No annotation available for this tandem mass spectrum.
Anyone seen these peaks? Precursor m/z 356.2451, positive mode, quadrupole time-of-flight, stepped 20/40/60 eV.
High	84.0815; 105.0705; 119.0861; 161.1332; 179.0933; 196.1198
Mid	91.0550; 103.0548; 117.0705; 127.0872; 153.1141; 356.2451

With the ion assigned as [M+H]+, the free molecule has mass 356.2451 - 1.0073 = 355.2378.
Formula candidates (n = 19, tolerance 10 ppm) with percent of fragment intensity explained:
C17H30FN5O2 -1.5 ppm, 100%
C20H29N5O +1.7 ppm, 100%
C20H37NS2 +3.0 ppm, 88%
C19H33NO5 +5.5 ppm, 79%
C17H33N5OS -7.8 ppm, 100%
Equal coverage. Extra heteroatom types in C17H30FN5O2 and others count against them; C20H29N5O stands (+1.7 ppm, RDBE 9).
Reading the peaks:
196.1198 C8H14N5O+, loss of C12H16
179.0933 C8H11N4O+, loss of C12H19N
161.1332 C12H17+, loss of C8H13N5O
153.1141 C7H13N4+, loss of C13H17NO
127.0872 C6H11N2O+, loss of C14H19N3
105.0705 C8H9+, loss of C12H21N5O
103.0548 C8H7+, loss of C12H23N5O
91.0550 C7H7+, loss of C13H23N5O; benzyl/tropylium
84.0815 C5H10N+, loss of C15H20N4O; tetrahydropyridinium (piperidine type)
Which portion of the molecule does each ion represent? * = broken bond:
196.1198 *NC(=O)N1CCCC(n2cncn2)C1
179.0933 *C(=O)N1CCCC(n2cncn2)C1
161.1332 *C(c1cccc(C)c1)C(C)(C)C
153.1141 *N1CCCC(n2cncn2)C1
Structure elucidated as Cc1cccc(C(NC(=O)N2CCCC(n3cncn3)C2)C(C)(C)C)c1; its formula is C20H29N5O.
